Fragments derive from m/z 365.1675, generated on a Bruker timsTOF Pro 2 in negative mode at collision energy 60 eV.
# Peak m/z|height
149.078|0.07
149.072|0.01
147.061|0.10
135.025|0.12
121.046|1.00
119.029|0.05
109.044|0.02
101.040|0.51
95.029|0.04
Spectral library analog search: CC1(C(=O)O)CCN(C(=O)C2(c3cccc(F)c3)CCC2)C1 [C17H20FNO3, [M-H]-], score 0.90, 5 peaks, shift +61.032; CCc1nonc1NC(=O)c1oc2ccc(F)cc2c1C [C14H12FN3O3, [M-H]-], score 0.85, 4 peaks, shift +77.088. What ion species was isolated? [M-H]-. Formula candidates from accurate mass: C22H23FN2O2 (+1.1 ppm), C15H31N2O4PS (+1.5 ppm), C11H26ClF3N6O2 (-2.8 ppm), C11H23FN8O5 (-7.6 ppm), C13H27ClN6O4 (-9.4 ppm); 64 CHNOPSFCl formulas within 10 ppm. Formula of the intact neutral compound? C22H23FN2O2. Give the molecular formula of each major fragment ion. 135.025 C8H4FO-, 121.046 C8H6F-, 101.040 C8H5-. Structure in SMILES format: c1ccc(CN2CCCC2=O)cc1NC(=O)C1(c2cccc(F)c2)CCC1.
